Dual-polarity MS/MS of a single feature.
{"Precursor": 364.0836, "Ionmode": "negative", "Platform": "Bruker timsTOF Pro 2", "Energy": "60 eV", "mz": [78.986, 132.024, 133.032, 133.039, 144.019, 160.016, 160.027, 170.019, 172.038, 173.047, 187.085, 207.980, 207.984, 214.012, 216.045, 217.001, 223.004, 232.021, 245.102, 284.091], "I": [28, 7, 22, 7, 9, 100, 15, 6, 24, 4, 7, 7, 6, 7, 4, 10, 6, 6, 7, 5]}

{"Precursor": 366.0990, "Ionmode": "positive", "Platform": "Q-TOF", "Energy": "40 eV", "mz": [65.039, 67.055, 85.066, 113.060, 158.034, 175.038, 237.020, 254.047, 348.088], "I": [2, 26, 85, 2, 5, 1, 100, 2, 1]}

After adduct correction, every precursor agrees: 365.0909 from 364.0836 as [M-H]-, 365.0917 from 366.0990 as [M+H]+.
{"formula": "C15H18F3NO4S", "fragments": "from the [M-H]- precursor, 284.091 C14H13F3NO2-, 172.038 C8H5F3N-, 160.016 C7H6F2S-, 144.019 C7H3F3-, 78.986 CH3O2S-", "name": "N-{[3-methanesulfonyl-5-(trifluoromethyl)phenyl]methyl}oxane-4-carboxamide", "smiles": "CS(=O)(=O)c1cc(CNC(=O)C2CCOCC2)cc(C(F)(F)F)c1"}
